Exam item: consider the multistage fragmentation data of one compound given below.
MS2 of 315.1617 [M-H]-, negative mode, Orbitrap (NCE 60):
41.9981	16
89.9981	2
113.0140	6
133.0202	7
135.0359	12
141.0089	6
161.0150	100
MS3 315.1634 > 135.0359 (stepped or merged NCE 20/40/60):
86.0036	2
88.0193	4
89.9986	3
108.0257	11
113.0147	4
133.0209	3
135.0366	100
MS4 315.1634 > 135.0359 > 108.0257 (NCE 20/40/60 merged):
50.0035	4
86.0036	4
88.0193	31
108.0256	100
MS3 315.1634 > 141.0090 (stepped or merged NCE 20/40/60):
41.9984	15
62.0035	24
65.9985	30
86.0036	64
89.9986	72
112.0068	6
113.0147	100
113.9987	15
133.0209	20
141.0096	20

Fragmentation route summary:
C17H20FN4O- -(C10H16N2O)-> C7H4FN2- -(CHN)-> C6H3FN-
C17H20FN4O- -(C9H19FN2)-> C8HN2O-
Formula: C17H21FN4O
Smiles: N#Cc1cc(NC(=O)N2CCC(CN3CCCC3)C2)ccc1F
